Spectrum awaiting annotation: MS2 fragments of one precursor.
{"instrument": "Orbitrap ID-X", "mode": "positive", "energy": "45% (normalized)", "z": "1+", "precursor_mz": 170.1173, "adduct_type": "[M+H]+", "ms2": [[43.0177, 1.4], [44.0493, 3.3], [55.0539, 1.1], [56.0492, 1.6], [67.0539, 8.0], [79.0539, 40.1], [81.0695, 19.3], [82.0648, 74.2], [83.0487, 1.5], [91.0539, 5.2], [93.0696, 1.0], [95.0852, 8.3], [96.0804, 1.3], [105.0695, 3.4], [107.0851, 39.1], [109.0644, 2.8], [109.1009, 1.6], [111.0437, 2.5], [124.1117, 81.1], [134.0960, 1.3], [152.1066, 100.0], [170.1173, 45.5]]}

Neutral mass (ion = [M+H]+): 170.1173 - 1.0073 = 169.1100 Da.
Tolerance 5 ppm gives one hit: C9H15NO2, mass error -1.5 ppm, RDBE 3.
Explaining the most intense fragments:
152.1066 C9H14NO+, loss of water (H2O)
124.1117 C8H14N+, loss of formic acid (or H2O + CO) (CH2O2)
107.0851 C8H11+, loss of CH5NO2
95.0852 C7H11+, loss of C2H5NO2
82.0648 C5H8N+, loss of C4H8O2
81.0695 C6H9+, loss of C3H7NO2
79.0539 C6H7+, loss of C3H9NO2
Record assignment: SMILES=O=C(O)C1CCC2CCNC2C1; formula=C9H15NO2
